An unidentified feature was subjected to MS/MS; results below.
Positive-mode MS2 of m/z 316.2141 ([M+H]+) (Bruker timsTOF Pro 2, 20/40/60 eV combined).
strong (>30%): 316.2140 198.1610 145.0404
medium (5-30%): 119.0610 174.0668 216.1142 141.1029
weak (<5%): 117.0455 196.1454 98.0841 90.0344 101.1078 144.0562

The [M+H]+ assignment implies a neutral mass of 316.2141 - 1.0073 = 315.2068 Da.
10 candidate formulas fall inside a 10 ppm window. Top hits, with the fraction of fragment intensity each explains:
C14H26FN5O2 -0.7 ppm, 47%
C15H30N3O2P -2.3 ppm, 47%
C17H25N5O +2.9 ppm, 100%
C16H30ClN3O -2.9 ppm, 47%
best_formula=C17H25N5O ppm_error=+2.9 rdbe=8
Working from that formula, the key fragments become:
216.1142 C12H14N3O+, loss of C5H12N2
198.1610 C10H20N3O+, loss of C7H6N2
196.1454 C10H18N3O+, loss of C7H8N2
174.0668 C9H8N3O+, loss of C8H18N2
145.0404 C8H5N2O+, loss of C9H21N3
141.1029 C7H13N2O+, loss of C10H13N3
119.0610 C7H7N2+, loss of C10H19N3O
117.0455 C7H5N2+, loss of C10H21N3O
Suggested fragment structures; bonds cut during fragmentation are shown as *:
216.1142 *CC(C)CNC(=O)c1nc2ccccc2[nH]1
198.1610 *C(=O)NCC(C)CN1CCN(C)CC1
196.1454 *C(=O)NCC(C)CN1CCN(C)CC1
174.0668 *CNC(=O)c1nc2ccccc2[nH]1
The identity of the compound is c12ccccc1nc(C(=O)NCC(C)CN1CCN(C)CC1)[nH]2, formula C17H25N5O.
